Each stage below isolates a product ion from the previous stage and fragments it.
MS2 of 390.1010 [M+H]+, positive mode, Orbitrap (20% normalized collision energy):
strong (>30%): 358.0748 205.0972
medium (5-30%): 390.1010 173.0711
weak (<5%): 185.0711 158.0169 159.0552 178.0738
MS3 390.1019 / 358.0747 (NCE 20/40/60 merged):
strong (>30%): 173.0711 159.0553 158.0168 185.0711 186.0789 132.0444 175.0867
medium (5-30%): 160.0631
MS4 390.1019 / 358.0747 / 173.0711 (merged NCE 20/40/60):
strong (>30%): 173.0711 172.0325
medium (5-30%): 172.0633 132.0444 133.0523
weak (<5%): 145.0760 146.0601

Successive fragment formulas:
C19H18ClFN3O3+, minus CH4O gives C18H14ClFN3O2+, minus C8H5ClFNO gives C10H9N2O+
Question: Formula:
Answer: C19H17ClFN3O3
Question: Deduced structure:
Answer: COCc1nc2cc(NC3CCN(c4ccc(F)c(Cl)c4)C3=O)ccc2o1
Question: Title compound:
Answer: 1-(3-chloro-4-fluorophenyl)-3-{[2-(methoxymethyl)-1,3-benzoxazol-5-yl]amino}pyrrolidin-2-one
